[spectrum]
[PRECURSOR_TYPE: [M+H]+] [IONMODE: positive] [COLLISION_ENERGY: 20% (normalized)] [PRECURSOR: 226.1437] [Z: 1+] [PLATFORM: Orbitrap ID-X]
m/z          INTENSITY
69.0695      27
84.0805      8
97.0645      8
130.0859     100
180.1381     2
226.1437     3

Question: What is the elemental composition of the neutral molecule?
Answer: C12H19NO3
Question: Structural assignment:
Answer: O=C(O)C1CCCCN1C(=O)C1CCCC1
